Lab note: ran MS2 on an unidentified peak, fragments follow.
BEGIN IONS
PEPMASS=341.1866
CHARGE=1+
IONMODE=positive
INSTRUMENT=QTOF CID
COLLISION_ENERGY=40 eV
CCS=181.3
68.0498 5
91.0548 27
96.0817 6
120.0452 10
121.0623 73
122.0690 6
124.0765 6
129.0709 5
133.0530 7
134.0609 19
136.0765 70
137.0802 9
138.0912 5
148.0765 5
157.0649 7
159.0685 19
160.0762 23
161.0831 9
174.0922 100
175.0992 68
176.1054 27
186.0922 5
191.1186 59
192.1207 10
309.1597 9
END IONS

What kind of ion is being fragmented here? [M+H]+
What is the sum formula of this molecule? C20H24N2O3
Resolved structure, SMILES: COc1ccccc1N1CCC(NC(=O)C(OC)c2ccccc2)C1
